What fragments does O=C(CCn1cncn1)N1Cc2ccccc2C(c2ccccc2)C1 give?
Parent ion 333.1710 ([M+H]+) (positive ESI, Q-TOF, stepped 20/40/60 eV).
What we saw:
productMz=91.055 h=12.3 id=C7H7+, productMz=105.071 h=2.3 id=C8H9+, productMz=115.055 h=59.1 id=C9H7+, productMz=124.051 h=2.9 id=C5H6N3O+, productMz=130.066 h=2.5 id=C9H8N+, productMz=132.081 h=3.4 id=C9H10N+, productMz=165.071 h=5.9 id=C13H9+, productMz=178.078 h=48.0 id=C14H10+, productMz=191.086 h=5.5 id=C15H11+, productMz=193.102 h=51.7 id=C15H13+,
productMz=208.113 h=2.9 id=C15H14N+, productMz=236.107 h=2.3 id=C16H14NO+, productMz=264.139 h=100.0 id=C18H18NO+, productMz=333.171 h=40.6 id=C20H21N4O+
CCS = 179.4
